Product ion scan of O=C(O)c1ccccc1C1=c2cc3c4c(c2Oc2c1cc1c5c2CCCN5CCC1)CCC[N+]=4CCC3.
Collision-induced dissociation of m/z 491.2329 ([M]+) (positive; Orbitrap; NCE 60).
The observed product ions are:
strong (>30%): 491.233 [C32H31N2O3+]
medium (5-30%): 463.202 [C30H27N2O3+]
weak (<5%): 98.060
